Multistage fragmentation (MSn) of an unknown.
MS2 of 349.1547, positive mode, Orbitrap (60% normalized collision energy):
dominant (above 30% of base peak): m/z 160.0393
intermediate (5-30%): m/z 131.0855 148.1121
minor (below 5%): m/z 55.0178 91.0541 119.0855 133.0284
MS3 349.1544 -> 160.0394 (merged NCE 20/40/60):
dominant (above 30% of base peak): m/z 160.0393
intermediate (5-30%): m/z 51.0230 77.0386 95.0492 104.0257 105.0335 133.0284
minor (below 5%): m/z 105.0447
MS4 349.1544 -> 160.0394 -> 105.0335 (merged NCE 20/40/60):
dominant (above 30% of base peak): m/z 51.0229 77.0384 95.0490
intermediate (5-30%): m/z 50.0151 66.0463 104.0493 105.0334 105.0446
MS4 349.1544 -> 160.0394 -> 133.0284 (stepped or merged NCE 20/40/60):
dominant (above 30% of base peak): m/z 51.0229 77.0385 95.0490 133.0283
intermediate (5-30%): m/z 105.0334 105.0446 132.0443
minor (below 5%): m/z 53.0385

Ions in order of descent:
C21H21N2O3+ -(C12H15NO)-> C9H6NO2+ -(C2HNO)-> C7H5O+
C21H21N2O3+ -(C12H15NO)-> C9H6NO2+ -(CHN)-> C8H5O2+
ADDUCT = [M+H]+
FORMULA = C21H20N2O3
SMILES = CC1CN(C(=O)CCN2C(=O)c3ccccc3C2=O)Cc2ccccc21
